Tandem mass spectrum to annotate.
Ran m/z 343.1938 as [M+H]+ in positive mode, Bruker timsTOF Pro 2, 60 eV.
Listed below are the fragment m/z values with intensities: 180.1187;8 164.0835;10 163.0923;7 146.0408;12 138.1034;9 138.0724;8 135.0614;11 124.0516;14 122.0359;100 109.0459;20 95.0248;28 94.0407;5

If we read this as [M+H]+, the neutral should be 343.1938 - 1.0073 = 342.1865 Da.
We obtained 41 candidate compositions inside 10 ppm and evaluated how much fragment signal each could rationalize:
C16H24F2N4O2 -0.6 ppm, 95%
C17H28FN2O2P -2.1 ppm, 95%
C18H28ClFN2O -2.6 ppm, 95%
C19H23FN4O +2.7 ppm, 100%
C16H27FN4OS -7.1 ppm, 95%
Result: C19H23FN4O explains the most MS/MS signal at +2.7 ppm, RDBE 10.
Main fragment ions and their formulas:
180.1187 C11H15FN+, loss of C8H9N3O
164.0835 C8H10N3O+, loss of C11H14FN
146.0408 C9H5FN+, loss of C10H19N3O
138.0724 C8H9FN+, loss of C11H15N3O
135.0614 C9H8F+, loss of C10H16N4O
124.0516 C5H6N3O+, loss of C14H18FN
122.0359 C5H4N3O+, loss of C14H20FN
109.0459 C7H6F+, loss of C12H18N4O; fluorobenzyl
95.0248 C4H3N2O+, loss of C15H21FN2
Bond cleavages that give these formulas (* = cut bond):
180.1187 *N1CC(c2ccc(F)cc2)CC1C
164.0835 *C(=O)c1cnn2c1NCC(C)C2
135.0614 *CC(C*)c1ccc(F)cc1
109.0459 *C(*)c1ccc(F)cc1
Hit: 4-(4-fluorophenyl)-2-methyl-1-{6-methyl-4H,5H,6H,7H-pyrazolo[1,5-a]pyrimidine-3-carbonyl}pyrrolidine, C19H23FN4O, CC1CNc2c(C(=O)N3CC(c4ccc(F)cc4)CC3C)cnn2C1
